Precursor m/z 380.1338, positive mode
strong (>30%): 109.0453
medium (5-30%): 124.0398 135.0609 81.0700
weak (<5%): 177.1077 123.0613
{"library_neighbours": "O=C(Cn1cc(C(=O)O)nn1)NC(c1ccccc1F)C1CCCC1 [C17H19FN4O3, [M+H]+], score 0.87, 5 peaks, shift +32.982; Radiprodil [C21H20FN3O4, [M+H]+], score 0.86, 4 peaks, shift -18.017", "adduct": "[M+H]+", "candidate_formulas": "C10H23ClFN5O7 (-1.3 ppm), C19H22FNO4S (+3.1 ppm), C22H19ClFN3 (+3.6 ppm), C13H22ClF4N3O3 (-5.4 ppm), C16H20F3NO6 (+5.9 ppm); 112 CHNOPSFCl formulas within 10 ppm", "formula": "C19H22FNO4S", "diagnostic_ions": "109.0453 = fluorobenzyl", "name": "N-[cyclopentyl(2-fluorophenyl)methyl]-5-(methanesulfonylmethyl)furan-2-carboxamide", "smiles": "CS(=O)(=O)Cc1ccc(C(=O)NC(c2ccccc2F)C2CCCC2)o1", "instrument": "Bruker timsTOF Pro 2", "collision_energy": "40 eV", "ccs": "189.0"}
